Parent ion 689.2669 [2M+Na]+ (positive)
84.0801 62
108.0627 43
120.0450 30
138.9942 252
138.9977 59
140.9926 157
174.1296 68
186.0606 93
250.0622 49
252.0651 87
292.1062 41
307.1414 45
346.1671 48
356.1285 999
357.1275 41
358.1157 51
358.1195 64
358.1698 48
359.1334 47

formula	C18H23NO3S
fragments	120.0450 C7H6NO+, 84.0801 C5H10N+
smiles	C12(CCc3ccccc31)CC2C(=O)N(C)CC1CCS(=O)(=O)C1
instrument	Bruker timsTOF Pro 2
collision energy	60 eV
ccs	257.5
